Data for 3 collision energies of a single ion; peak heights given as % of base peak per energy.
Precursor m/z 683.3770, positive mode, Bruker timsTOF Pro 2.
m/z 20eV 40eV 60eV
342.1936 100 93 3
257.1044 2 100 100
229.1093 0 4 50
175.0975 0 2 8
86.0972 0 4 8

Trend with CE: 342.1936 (C18H24N5O2+) dominant early, 257.1044 (C13H13N4O2+) dominant late.
Question: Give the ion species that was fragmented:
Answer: [2M+H]+
Question: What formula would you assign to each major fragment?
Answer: 342.1936 C18H24N5O2+; 257.1044 C13H13N4O2+; 229.1093 C12H13N4O+
Question: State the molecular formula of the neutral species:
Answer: C18H23N5O2
Question: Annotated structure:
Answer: N(C(=O)C1CC(=O)N(CC(C)C)C1)c1nnc(-c2ccc(C)cc2)[nH]1
Question: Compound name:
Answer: N-[5-(4-methylphenyl)-4H-1,2,4-triazol-3-yl]-1-(2-methylpropyl)-5-oxopyrrolidine-3-carboxamide
